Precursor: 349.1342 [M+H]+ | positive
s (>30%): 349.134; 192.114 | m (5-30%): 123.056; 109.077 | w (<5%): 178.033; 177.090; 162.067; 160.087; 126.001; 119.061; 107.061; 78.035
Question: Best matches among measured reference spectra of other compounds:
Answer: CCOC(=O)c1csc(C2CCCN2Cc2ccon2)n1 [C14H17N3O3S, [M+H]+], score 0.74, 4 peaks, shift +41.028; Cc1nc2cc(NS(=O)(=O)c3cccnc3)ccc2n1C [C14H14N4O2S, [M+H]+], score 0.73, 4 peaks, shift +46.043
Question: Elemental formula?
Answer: C16H20N4O3S
Question: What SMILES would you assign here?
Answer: COC(=O)c1nc(C2CCCN2c2nc(C)cc(OC)n2)sc1C
Question: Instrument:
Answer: Bruker timsTOF Pro 2
Question: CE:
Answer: 20/40/60 eV combined
Question: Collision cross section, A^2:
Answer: 177.7
